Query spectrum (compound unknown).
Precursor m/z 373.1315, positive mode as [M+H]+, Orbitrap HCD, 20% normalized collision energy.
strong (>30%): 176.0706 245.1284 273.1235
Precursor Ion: C18H21N4O3S+
Fragments: 273.1235 C15H17N2O3+, 245.1284 C14H17N2O2+, 176.0706 C10H10NO2+
Formula: C18H20N4O3S
Smiles: CC(=O)NCc1ccc(C(=O)N2CCCC2C(=O)Nc2nccs2)cc1
